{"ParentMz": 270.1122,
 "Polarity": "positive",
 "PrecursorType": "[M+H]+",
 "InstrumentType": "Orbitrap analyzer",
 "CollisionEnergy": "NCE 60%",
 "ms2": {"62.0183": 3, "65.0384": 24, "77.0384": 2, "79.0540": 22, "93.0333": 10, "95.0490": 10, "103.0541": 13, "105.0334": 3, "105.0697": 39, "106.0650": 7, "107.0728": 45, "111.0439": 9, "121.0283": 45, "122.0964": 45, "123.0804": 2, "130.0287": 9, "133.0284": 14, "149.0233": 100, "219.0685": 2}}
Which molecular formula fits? C16H15NO3
Compound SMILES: c1(C(=O)O)ccccc1C(=O)Nc1c(C)cccc1C
Proposed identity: Ftaxilide
